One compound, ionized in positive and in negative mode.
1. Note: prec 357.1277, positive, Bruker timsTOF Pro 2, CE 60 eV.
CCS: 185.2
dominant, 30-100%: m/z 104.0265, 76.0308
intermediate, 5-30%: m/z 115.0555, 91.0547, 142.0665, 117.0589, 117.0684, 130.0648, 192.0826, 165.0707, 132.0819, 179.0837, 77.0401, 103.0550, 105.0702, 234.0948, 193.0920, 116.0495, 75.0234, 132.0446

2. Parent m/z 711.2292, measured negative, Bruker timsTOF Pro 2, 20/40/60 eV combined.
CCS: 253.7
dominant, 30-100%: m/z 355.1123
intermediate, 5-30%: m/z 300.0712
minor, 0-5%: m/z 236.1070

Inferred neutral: 356.1204 from 357.1277 as [M+H]+, 356.1182 from 711.2292 as [2M-H]-
Formula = C19H20N2O3S
Fragments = from the [2M-H]- precursor, 355.1123 C19H19N2O3S-, 300.0712 C16H14NO3S-
Name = N-cyclopropyl-3-(1,2,3,4-tetrahydroisoquinoline-2-carbonyl)benzene-1-sulfonamide
Smiles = O=C(c1cccc(S(=O)(=O)NC2CC2)c1)N1CCc2ccccc2C1
